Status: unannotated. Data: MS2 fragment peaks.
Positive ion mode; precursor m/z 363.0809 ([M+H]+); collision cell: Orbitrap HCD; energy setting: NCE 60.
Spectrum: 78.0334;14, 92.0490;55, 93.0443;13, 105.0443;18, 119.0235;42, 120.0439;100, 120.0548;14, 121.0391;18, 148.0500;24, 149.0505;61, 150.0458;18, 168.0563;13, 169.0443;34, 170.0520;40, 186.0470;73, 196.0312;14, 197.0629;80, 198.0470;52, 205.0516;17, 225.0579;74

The [M+H]+ assignment implies a neutral mass of 363.0809 - 1.0073 = 362.0736 Da.
formula_candidates=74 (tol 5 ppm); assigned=C17H13ClF2N4O; error=-2.7 ppm; rdbe=12
The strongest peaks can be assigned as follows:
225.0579 C9H7F2N4O+, loss of C8H7Cl
205.0516 C9H6FN4O+, loss of C8H8ClF
198.0470 C8H6F2N3O+, loss of C9H8ClN
197.0629 C8H7F2N4+, loss of C9H7ClO
196.0312 C8H4F2N3O+, loss of C9H10ClN
170.0520 C7H6F2N3+, loss of C10H8ClNO
148.0500 C7H6N3O+, loss of C10H8ClF2N
120.0548 C6H6N3+, loss of C11H8ClF2NO
What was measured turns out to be C(=O)(c1ccc2nnc(C(F)F)n2c1)N1CCC1c1ccc(Cl)cc1, i.e. C17H13ClF2N4O.
